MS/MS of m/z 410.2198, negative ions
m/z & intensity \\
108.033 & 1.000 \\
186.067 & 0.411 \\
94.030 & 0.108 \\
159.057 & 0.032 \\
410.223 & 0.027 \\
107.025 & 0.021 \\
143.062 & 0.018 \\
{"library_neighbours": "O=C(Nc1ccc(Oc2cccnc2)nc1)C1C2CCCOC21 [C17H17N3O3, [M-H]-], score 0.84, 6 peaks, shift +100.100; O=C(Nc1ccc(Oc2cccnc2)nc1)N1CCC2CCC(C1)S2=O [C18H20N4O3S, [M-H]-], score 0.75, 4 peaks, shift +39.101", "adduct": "[M-H]-", "formula": "C22H29N5O3", "fragments": "186.067 C10H8N3O-; 159.057 C9H7N2O-; 108.033 C5H4N2O-; 94.030 C5H4NO-", "smiles": "CCC(CC)C(=O)N1CCC(NC(=O)Nc2ccc(Oc3cccnc3)nc2)CC1", "instrument": "Orbitrap ID-X, MSn scans merged into one pseudo-MS2", "collision_energy": "merged NCE 20/30/40/60"}
